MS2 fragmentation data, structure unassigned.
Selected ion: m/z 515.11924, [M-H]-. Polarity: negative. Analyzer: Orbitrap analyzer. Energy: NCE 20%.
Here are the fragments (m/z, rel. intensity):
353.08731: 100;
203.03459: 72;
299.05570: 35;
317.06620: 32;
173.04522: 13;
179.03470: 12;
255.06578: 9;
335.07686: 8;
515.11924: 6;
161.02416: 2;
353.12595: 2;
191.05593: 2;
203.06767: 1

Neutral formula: C25H24O12
Compound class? Organooxygen compounds
Identify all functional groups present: carboxylic acid; ester; phenol; alcohol; benzene ring
Annotated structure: O=C(C=Cc1ccc(O)c(O)c1)OC1C(O)CC(OC(=O)C=Cc2ccc(O)c(O)c2)(C(=O)O)CC1O
Exam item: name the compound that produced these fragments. 1,4-Dicaffeoylquinic acid
